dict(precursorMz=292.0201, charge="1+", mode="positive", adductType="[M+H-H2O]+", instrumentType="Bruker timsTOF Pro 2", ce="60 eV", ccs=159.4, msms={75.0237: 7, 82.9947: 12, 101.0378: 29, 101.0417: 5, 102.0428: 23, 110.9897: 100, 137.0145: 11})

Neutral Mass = 309.0226
Precursor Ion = C14H11ClNO2S+
Fragments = 110.9897 C5H3OS+, 101.0378 C8H5+, 82.9947 C4H3S+
Formula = C14H12ClNO3S
Rdbe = 9
Groups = carboxylic acid, amide, benzene ring, thiophene, aryl chloride
Smiles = O=C(O)CC(NC(=O)c1ccsc1)c1ccccc1Cl
